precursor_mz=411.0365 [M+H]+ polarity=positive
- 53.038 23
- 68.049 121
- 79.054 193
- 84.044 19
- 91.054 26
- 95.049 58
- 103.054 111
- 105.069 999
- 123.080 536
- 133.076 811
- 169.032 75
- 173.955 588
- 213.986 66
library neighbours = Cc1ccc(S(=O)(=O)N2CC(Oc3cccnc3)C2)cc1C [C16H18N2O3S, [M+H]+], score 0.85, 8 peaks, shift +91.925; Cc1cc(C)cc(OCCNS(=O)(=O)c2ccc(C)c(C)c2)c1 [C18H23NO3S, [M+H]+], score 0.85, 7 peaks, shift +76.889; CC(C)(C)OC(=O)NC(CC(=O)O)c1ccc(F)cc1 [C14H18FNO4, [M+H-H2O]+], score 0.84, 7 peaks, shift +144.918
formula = C17H19BrN2O3S
precursor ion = C17H20BrN2O3S+
smiles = Cc1ccc(S(=O)(=O)N2CCC(Oc3ncccc3Br)C2)cc1C
instrument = Orbitrap ID-X
collision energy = NCE 60
